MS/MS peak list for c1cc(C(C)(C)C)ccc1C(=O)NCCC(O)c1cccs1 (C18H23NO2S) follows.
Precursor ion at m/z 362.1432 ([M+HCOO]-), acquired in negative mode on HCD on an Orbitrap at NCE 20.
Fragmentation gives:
strong (>30%): 44.9977 316.1366 [C18H22NO2S-] 176.1072 [C11H14NO-]
medium (5-30%): 232.1333 [C14H18NO2-]
